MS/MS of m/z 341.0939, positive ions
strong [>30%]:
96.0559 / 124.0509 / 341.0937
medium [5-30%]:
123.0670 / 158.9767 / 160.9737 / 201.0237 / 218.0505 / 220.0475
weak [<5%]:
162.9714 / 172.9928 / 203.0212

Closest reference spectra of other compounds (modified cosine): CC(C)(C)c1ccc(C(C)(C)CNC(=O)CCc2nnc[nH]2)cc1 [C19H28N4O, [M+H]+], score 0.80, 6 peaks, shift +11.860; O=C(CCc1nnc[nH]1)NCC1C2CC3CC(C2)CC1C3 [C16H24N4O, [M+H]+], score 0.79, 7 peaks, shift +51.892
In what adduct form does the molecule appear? [M+H]+
Candidate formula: C15H18Cl2N4O
Please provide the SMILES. CC(C)(CNC(=O)CCc1nnc[nH]1)c1ccc(Cl)c(Cl)c1
Instrument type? Bruker timsTOF Pro 2
Energy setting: 20/40/60 eV combined
Collision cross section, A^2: 171.1
